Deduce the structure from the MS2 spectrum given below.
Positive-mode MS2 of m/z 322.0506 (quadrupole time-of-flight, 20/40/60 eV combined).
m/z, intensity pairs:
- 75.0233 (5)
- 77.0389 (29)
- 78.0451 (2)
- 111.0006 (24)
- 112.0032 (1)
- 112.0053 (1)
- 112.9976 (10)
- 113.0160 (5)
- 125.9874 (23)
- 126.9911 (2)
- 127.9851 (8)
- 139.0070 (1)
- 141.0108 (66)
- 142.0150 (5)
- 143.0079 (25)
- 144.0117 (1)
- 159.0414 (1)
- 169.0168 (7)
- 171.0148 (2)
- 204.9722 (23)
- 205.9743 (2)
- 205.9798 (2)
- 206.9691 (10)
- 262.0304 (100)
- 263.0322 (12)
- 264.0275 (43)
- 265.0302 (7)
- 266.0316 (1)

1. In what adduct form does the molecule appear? [M+H]+
2. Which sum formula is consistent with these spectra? C12H16ClNO5S
3. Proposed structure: c1(S(=O)(=O)N(CC)CCC(=O)O)ccc(Cl)c(OC)c1
